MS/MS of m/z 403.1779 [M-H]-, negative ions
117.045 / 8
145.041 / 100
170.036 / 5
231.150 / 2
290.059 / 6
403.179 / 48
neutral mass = 404.1848
formula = C23H24N4O3
fragments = 170.036 C9H4N3O-, 145.041 C8H5N2O-, 117.045 C7H5N2-
smiles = CC1CC(C)CN(C(=O)c2ccccc2NC(=O)c2n[nH]c3ccccc3c2=O)C1
instrument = Bruker timsTOF Pro 2
collision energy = 40 eV
ccs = 193.8
